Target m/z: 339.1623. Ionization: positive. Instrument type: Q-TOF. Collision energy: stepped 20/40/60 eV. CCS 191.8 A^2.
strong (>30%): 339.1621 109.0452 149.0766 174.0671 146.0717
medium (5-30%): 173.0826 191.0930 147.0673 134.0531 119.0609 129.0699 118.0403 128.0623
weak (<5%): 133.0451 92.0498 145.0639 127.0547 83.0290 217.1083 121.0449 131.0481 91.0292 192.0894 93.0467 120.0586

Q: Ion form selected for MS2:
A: [M+H]+
Q: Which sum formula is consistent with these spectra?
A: C19H19FN4O
Q: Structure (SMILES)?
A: CCc1nc2c(C(=O)NC3CC(c4ccccc4F)C3)ccnc2[nH]1
